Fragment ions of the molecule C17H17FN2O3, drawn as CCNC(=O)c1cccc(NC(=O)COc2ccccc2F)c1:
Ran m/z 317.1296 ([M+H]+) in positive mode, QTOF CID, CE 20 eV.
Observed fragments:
317.130|999 = C17H18FN2O3+, 272.072|845 = C15H11FNO3+, 205.098|106, 177.103|90, 206.105|63 = C11H14N2O2+, 246.093|52 = C14H13FNO2+, 125.040|52 = C7H6FO+, 134.061|36, 106.066|32, 165.103|24
